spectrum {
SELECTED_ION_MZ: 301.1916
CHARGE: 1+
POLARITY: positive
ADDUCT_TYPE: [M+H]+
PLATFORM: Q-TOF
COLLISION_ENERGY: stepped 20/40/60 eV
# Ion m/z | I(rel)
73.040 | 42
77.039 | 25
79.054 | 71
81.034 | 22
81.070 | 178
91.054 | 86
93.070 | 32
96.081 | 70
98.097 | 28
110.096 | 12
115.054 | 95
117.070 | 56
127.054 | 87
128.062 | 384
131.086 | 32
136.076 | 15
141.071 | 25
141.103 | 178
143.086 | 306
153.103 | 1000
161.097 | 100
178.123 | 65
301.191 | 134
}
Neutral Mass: 300.1838
Precursor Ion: C18H25N2O2+
Fragments: 153.103 C8H13N2O+, 143.086 C11H11+, 141.103 C7H13N2O+, 128.062 C10H8+, 81.070 C6H9+
Diagnostic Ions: 91.054 = benzyl/tropylium
Formula: C18H24N2O2
Rdbe: 8
Groups: urea, benzene ring
Smiles: O=C(NCC1CCOC1c1ccccc1)NC1CC=CCC1
Name: 1-(cyclohex-3-en-1-yl)-3-{[(2S,3R)-2-phenyloxolan-3-yl]methyl}urea
